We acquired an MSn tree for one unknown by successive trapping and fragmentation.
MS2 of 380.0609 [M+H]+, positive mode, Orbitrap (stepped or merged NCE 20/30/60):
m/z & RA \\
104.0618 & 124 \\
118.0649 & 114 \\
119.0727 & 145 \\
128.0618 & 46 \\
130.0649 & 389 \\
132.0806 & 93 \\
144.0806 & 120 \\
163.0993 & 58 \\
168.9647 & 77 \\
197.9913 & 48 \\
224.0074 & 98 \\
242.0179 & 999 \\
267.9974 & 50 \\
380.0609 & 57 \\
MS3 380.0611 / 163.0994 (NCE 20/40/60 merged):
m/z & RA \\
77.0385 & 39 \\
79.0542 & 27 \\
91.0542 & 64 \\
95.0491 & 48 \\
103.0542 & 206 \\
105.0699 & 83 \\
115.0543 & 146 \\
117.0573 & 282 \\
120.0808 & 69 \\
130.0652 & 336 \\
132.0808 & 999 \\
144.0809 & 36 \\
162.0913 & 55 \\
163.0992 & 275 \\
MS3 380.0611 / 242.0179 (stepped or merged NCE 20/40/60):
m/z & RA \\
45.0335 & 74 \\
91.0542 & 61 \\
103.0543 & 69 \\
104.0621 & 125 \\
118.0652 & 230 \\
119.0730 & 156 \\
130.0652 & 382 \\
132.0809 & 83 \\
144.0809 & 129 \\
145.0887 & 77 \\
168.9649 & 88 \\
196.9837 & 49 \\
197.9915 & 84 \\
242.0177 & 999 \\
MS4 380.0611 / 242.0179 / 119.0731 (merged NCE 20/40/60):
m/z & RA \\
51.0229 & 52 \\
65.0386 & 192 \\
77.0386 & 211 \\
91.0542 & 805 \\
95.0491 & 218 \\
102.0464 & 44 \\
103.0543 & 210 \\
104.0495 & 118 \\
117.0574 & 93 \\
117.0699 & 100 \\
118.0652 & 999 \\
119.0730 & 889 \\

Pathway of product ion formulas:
C16H19BrN3O3+, minus C6H6BrN2O2 gives C10H13NO+
C16H19BrN3O3+, minus C6H6N2O2 gives C10H13BrNO+
Give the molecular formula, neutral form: C16H18BrN3O3
Molecular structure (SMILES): Cc1cc(CNC(=O)N2CCOC(c3ccccc3Br)C2)on1
